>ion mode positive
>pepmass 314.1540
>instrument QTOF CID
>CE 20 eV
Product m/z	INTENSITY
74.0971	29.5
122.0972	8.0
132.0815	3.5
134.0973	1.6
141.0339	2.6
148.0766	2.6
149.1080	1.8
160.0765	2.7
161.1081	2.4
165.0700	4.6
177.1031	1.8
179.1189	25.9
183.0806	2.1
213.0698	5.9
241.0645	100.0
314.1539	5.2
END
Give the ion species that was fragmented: [M+H]+
Theoretical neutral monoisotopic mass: 313.1460
Precursor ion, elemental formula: C14H24N3O3S+
Main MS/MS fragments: 241.0645 C10H13N2O3S+; 213.0698 C9H13N2O2S+; 179.1189 C10H15N2O+; 122.0972 C8H12N+; 74.0971 C4H12N+
Suggest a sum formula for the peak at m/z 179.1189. C10H15N2O+
Neutral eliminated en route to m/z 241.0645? C4H11N
What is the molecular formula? C14H23N3O3S
Calculate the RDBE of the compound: 5
Contained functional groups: amide; sulfonamide; benzene ring
Proposed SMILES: CCc1cccc(NC(=O)CNS(=O)(=O)N(C)C(C)C)c1
What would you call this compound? N-(3-ethylphenyl)-2-{[methyl(propan-2-yl)sulfamoyl]amino}acetamide
